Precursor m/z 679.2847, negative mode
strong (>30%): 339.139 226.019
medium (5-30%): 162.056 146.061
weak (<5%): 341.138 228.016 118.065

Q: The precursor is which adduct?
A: [2M-H]-
Q: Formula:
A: C16H24N2O4S
Q: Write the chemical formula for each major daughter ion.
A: 226.019 C9H8NO4S-, 162.056 C9H8NO2-, 146.061 C9H8NO-
Q: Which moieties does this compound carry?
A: carboxylic acid, aniline nitrogen, sulfonamide, benzene ring
Q: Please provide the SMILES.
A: c1ccc(CCC(=O)O)cc1NS(=O)(=O)N(C)C1CCCCC1
Q: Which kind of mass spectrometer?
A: Bruker timsTOF Pro 2
Q: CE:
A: 40 eV
Q: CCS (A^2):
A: 243.2
